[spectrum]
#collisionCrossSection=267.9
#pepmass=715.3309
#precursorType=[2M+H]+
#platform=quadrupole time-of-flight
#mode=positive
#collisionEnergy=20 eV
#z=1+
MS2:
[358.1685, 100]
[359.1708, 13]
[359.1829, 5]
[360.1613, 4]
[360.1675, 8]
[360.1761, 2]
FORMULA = C20H24ClN3O
PRECURSOR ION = C40H49Cl2N6O2+
RDBE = 10
